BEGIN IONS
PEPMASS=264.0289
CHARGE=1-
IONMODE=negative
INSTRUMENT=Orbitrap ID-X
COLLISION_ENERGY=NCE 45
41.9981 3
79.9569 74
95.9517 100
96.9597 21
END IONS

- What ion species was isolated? [M-H]-
- Formula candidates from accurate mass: C10H8ClN5O2 (-1.8 ppm), C8H12FN3O2S2 (+2.6 ppm), C7H11N3O6S (-2.6 ppm); 20 CHNOPSFCl formulas within 5 ppm
- Empirical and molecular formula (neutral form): C7H11N3O6S
- Annotate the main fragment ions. 96.9597 HO4S-; 95.9517 O4S-; 79.9569 O3S-
- Which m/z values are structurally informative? 96.9597 = hydrogen sulfate; 79.9569 = SO3 radical anion; 41.9981 = cyanate
- How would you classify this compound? Amino acids, peptides, and analogues
- Top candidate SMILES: NC(=O)C1CCC2CN1C(=O)N2OS(=O)(=O)O
- What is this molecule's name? Avibactam
